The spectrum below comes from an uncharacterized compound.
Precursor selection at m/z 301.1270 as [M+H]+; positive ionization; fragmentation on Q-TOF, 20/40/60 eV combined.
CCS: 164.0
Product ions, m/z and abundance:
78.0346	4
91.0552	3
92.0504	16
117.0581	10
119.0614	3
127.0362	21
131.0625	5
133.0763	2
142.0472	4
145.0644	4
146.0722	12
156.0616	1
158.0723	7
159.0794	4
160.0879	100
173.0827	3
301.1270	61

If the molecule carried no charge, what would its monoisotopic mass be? 300.1187. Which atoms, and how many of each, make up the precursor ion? C16H15F2N4+. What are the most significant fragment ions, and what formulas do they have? 160.0879 C9H10N3+; 127.0362 C7H5F2+; 92.0504 C6H6N+. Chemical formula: C16H14F2N4. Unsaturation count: 11. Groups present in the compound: secondary amine, benzene ring, pyridine, pyrazole, aryl fluoride. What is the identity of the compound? [(2,6-difluorophenyl)methyl]({[6-(1H-pyrazol-1-yl)pyridin-3-yl]methyl})amine. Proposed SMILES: Fc1cccc(F)c1CNCc1ccc(-n2cccn2)nc1.
